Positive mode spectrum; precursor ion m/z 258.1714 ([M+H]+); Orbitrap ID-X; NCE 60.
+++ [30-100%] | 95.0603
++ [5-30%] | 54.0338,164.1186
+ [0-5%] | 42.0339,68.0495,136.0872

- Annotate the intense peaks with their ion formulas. 164.1186 C9H14N3+; 95.0603 C5H7N2+
- Candidate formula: C14H19N5
- Which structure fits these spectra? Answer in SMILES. C1CCCc2c1nc(C)nc2NCc1cnn(C)c1
